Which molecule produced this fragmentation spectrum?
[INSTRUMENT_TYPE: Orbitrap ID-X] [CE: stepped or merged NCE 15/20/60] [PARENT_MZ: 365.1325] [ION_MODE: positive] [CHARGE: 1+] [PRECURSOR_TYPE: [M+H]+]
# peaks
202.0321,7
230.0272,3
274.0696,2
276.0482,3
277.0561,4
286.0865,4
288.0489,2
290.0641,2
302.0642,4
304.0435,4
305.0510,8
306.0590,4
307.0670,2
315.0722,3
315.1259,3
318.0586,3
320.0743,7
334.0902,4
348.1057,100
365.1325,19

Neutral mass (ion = [M+H]+): 365.1325 - 1.0073 = 364.1252 Da.
53 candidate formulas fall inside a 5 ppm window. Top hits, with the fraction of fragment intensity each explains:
C10H25FN4O5S2 +0.5 ppm, 98%
C21H20N2O2S +1.9 ppm, 100%
C11H18F2N8O2S +3.0 ppm, 100%
Equal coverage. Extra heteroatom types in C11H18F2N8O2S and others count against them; C21H20N2O2S stands (+1.9 ppm, RDBE 13).
Explained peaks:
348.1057 C21H18NO2S+, loss of ammonia (H3N)
334.0902 C20H16NO2S+, loss of CH5N
320.0743 C19H14NO2S+, loss of C2H7N
305.0510 C18H11NO2S+, loss of C3H10N
202.0321 C11H8NOS+, loss of C10H13NO
Fragment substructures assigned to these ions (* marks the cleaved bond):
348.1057 *CC(C)c1ccc(-c2c(O)cc(C)c3[nH]c(=O)c4sccc4c23)cc1
334.0902 *C(C)c1ccc(-c2c(O)cc(C)c3[nH]c(=O)c4sccc4c23)cc1
305.0510 *c1ccc(-c2c(O)cc(C)c3[nH]c(=O)c4sccc4c23)cc1
Identified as Cc1cc(O)c(-c2ccc(C(C)CN)cc2)c2c1[nH]c(=O)c1sccc12 (molecular formula C21H20N2O2S).
Remember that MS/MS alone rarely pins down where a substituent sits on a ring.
